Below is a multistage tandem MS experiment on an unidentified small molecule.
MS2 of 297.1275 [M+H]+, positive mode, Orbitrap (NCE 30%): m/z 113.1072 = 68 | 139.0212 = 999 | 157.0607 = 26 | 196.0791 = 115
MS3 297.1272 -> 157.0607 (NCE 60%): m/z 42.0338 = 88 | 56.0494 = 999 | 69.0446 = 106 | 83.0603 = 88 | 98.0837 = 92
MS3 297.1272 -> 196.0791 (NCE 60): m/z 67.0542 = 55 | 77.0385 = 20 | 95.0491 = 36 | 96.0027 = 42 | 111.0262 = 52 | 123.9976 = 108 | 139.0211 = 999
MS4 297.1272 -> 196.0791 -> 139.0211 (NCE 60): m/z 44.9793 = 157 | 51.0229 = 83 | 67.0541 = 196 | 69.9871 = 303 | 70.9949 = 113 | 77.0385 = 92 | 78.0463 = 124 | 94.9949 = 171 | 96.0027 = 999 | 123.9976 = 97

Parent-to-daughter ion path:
C14H21N2O3S+ -(C8H12S)-> C6H9N2O3+
C14H21N2O3S+ -(C4H7NO2)-> C10H14NOS+ -(C3H7N)-> C7H7OS+
Question: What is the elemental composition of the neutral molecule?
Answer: C14H20N2O3S
Question: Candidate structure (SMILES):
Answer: CCc1ccc(C(=O)N2CCCN(CC(=O)O)CC2)s1
